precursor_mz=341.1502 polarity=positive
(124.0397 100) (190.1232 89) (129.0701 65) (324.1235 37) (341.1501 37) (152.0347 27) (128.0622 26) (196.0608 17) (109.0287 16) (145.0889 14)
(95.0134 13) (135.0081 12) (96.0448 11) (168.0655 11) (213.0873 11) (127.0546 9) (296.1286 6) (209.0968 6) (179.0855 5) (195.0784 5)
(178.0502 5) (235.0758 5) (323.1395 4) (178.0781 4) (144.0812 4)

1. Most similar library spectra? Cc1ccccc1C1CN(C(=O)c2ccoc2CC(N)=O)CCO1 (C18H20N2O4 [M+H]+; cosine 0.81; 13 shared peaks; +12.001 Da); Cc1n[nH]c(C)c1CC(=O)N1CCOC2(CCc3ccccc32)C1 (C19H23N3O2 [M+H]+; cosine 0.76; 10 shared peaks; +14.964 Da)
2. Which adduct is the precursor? [M+H]+
3. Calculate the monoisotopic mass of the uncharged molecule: 340.1423
4. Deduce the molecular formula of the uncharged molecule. C19H20N2O4
5. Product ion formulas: 324.1235 C19H18NO4+, 196.0608 C9H10NO4+, 190.1232 C12H16NO+, 152.0347 C7H6NO3+, 129.0701 C10H9+, 128.0622 C10H8+, 124.0397 C6H6NO2+, 109.0287 C6H5O2+
6. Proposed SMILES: NC(=O)Cc1occc1C(=O)N1CCOC2(CCc3ccccc32)C1
7. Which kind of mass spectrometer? Bruker timsTOF Pro 2
8. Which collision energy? stepped 20/40/60 eV
9. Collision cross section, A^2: 179.1
